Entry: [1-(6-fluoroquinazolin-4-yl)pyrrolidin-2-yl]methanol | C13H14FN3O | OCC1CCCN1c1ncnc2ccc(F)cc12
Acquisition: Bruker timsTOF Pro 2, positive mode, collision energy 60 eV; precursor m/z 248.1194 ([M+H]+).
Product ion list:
[m/z 95.0296 (I 12) | m/z 100.0185 (I 19) | m/z 120.0252 (I 45) | m/z 121.0329 (I 46) | m/z 134.0405 (I 6) | m/z 136.0450 (I 19) | m/z 147.0362 (I 100) <C8H4FN2+> | m/z 149.0518 (I 32) <C8H6FN2+> | m/z 161.0522 (I 22) <C9H6FN2+> | m/z 164.0628 (I 15) <C8H7FN3+> | m/z 175.0578 (I 13) | m/z 176.0628 (I 24) <C9H7FN3+> | m/z 187.0671 (I 7) <C11H8FN2+> | m/z 188.0630 (I 85) <C10H7FN3+> | m/z 190.0783 (I 14) <C10H9FN3+>]
